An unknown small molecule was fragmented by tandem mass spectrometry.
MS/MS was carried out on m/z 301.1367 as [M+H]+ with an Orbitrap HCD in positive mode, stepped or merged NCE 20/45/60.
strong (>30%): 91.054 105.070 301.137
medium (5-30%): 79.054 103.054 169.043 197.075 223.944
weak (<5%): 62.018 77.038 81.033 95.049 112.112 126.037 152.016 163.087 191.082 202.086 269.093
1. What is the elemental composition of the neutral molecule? C17H20N2OS
2. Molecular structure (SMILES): CCSc1nc(=O)n(CCc2ccccc2)c2c1CCC2
